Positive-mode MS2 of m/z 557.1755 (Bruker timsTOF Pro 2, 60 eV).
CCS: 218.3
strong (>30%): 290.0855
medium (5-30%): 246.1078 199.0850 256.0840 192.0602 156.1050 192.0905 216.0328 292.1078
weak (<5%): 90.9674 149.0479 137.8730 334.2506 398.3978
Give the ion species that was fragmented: [2M+Na]+
What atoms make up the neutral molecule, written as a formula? C13H17NO3S
Interpreted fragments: 192.0602 C11H12OS+
Proposed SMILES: O=C(O)C1CCN(C(=O)CCCc2cccs2)C1
